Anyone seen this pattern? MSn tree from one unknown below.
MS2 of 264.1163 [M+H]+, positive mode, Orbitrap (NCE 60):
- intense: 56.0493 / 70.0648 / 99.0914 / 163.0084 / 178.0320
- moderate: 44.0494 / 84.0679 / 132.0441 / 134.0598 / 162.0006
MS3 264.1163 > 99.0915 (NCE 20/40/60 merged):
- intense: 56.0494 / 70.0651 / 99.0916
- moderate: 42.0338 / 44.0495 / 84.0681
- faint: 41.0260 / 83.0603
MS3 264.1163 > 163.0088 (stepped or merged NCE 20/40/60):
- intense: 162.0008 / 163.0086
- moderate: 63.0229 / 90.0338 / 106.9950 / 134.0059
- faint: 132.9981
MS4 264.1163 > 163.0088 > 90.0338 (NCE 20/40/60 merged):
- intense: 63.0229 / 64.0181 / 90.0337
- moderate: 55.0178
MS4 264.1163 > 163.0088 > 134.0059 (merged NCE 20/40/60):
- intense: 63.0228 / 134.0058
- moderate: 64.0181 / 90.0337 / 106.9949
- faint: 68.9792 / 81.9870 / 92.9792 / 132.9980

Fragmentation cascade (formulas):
C13H18N3OS+ -(C8H7NOS)-> C5H11N2+
C13H18N3OS+ -(C5H13N2)-> C8H5NOS+ -(CHO)-> C7H4NS+
- what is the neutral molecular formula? C13H17N3OS
- Give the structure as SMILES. c1cc(OC)cc2sc(CN3CCNCC3)nc12
